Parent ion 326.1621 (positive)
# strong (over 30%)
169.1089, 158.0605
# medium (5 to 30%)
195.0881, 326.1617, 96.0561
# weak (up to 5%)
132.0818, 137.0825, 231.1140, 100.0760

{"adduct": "[M+H]+", "neutral_mass": "325.1539", "formula": "C17H19N5O2", "groups": "amide, methoxy, benzene ring, indole, pyrrolidine", "smiles": "COC1CC(c2ncn[nH]2)N(C(=O)c2cc3ccc(C)cc3[nH]2)C1", "instrument": "Bruker timsTOF Pro 2", "collision_energy": "20 eV", "ccs": "179.8"}
